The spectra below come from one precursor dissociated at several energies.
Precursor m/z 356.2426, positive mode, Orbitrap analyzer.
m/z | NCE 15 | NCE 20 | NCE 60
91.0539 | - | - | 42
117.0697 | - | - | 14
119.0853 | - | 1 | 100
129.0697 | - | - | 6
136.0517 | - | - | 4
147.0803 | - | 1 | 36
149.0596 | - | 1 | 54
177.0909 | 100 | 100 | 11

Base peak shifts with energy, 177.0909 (C11H13O2+) first, then 119.0853 (C9H11+) at the top of the ramp.
Question: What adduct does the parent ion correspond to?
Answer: [M+NH4]+
Question: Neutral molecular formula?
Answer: C19H30O5
Question: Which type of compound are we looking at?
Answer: Benzodioxoles
Question: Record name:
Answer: Piperonyl butoxide
Question: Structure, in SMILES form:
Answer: CCCCOCCOCCOCc1cc2c(cc1CCC)OCO2
